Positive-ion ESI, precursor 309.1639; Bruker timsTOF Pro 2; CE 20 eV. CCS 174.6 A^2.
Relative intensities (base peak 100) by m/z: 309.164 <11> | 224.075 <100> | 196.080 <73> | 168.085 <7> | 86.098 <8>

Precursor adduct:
[M+H]+
Formula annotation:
C16H24N2O2S
Suggested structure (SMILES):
CCC1CCc2c(sc(=O)n2CC(=O)N2CCCCC2)C1
Identify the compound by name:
6-ethyl-3-[2-oxo-2-(piperidin-1-yl)ethyl]-2,3,4,5,6,7-hexahydro-1,3-benzothiazol-2-one
